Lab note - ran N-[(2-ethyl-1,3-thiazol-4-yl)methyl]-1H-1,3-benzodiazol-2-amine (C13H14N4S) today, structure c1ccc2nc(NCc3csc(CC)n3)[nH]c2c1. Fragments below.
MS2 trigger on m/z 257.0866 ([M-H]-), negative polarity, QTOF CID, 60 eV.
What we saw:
S over 30%: 131.0495 142.0414 | M 5 to 30%: 115.0312 117.0446 117.0490
CCS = 164.8
